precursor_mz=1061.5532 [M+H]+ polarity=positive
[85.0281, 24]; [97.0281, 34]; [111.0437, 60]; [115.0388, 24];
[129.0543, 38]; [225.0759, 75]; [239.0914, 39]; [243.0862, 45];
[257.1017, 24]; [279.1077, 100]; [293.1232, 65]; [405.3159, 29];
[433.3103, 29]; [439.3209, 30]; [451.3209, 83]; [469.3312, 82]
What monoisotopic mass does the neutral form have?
1060.5454
Which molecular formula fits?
C52H84O22
Annotate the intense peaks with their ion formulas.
469.3312 C30H45O4+, 451.3209 C30H43O3+, 279.1077 C11H19O8+
Class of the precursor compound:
Triterpenoids
Which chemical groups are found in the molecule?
ester; alcohol; glycoside
Best-matching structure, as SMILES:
CC1OC(OC2C(O)COC(OC3C(C)OC(OC4C(OC(=O)C56CCC(C)(C)CC5C5=CCC7C8(C)CC(O)C(O)C(C)(CO)C8C(O)CC7(C)C5(C)CC6)OCC(O)C4O)C(O)C3O)C2O)C(O)C(O)C1O
Which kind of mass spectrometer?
Orbitrap ID-X
Which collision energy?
20% (normalized)
